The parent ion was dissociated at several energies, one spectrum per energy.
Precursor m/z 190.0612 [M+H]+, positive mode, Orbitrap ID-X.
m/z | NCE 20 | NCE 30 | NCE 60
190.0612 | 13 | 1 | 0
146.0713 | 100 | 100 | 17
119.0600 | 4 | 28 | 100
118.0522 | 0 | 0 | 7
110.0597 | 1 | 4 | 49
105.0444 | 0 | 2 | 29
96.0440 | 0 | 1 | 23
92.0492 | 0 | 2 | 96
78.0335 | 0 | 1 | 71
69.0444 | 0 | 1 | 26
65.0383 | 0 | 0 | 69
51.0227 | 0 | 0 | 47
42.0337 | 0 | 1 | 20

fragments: 146.0713 C8H8N3+, 96.0440 C5H6NO+, 78.0335 C5H4N+, 69.0444 C3H5N2+
formula: C9H7N3O2
smiles: O=C(O)c1ccc(-n2ccnc2)cn1
